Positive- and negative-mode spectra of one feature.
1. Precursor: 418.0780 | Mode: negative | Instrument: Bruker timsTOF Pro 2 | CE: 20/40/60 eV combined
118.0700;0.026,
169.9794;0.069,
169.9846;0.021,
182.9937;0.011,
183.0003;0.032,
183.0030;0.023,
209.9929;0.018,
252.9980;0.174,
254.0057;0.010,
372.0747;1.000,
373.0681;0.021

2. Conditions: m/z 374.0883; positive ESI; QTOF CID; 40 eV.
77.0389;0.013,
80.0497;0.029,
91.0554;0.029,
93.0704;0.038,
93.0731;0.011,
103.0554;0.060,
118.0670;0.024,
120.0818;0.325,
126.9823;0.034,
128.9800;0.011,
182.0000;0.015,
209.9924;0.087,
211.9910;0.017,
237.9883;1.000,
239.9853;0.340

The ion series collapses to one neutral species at 373.0798 from 418.0780 as [M+HCOO]-, 373.0810 from 374.0883 as [M+H]+.
formula	C16H15ClF3N3O2
fragments	from the [M+H]+ precursor, 237.9883 C8H4ClF3NO2+, 209.9924 C7H4ClF3NO+, 126.9823 C5H2ClNO+, 93.0704 C7H9+
smiles	O=C(c1cnc(OCC(F)(F)F)c(Cl)c1)N1CCCC1c1ccc[nH]1
name	3-chloro-5-[2-(1H-pyrrol-2-yl)pyrrolidine-1-carbonyl]-2-(2,2,2-trifluoroethoxy)pyridine
